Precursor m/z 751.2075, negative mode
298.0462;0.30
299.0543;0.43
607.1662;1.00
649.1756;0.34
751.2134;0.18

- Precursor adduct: [M-H]-
- What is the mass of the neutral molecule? 752.2164
- Which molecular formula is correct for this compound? C34H40O19
- Give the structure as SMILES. COc1cc(O)c2c(=O)c(OC3OC(COC(=O)CC(C)(O)CC(=O)O)C(OC4OC(C)C(O)C(O)C4O)C(O)C3O)c(-c3ccc(O)cc3)oc2c1
- MS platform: Orbitrap ID-X
- Energy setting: NCE 20
